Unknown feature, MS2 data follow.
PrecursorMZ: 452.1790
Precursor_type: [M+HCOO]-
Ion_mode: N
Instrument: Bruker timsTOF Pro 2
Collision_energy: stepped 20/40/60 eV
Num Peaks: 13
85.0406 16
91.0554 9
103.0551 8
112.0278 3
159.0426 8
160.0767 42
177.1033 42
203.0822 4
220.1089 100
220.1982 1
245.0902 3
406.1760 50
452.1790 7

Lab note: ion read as [M+HCOO]-, so M = 452.1790 - 44.9982 = 407.1808 Da.
106 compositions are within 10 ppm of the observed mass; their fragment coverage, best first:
C18H25N5O6 +0.8 ppm, 100%
C19H21N9O2 -2.5 ppm, 100%
C19H23F6N3 +2.9 ppm, 100%
C21H24F3N3O2 -3.1 ppm, 100%
Fragment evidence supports C21H24F3N3O2 and C18H25N5O6 equally; accepted formula C21H24F3N3O2 at -3.1 ppm with RDBE 10.
Peak-by-peak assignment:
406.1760 C21H23F3N3O2-, loss of formic acid from the adduct (CH2O2)
220.1089 C11H14N3O2-, loss of C11H11F3O2
177.1033 C10H13N2O-, loss of C12H12F3NO3
160.0767 C10H10NO-, loss of C12H15F3N2O3
85.0406 C3H5N2O-, loss of C19H20F3NO3
Substructures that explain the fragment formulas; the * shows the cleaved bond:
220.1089 *NC(=O)NC(Cc1ccccc1)C(=O)NC
177.1033 *NC(Cc1ccccc1)C(=O)NC
160.0767 *C(Cc1ccccc1)C(=O)NC
Top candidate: N-methyl-3-phenyl-2-[({1-[4-(trifluoromethyl)phenyl]propan-2-yl}carbamoyl)amino]propanamide, C21H24F3N3O2, SMILES CNC(=O)C(Cc1ccccc1)NC(=O)NC(C)Cc1ccc(C(F)(F)F)cc1
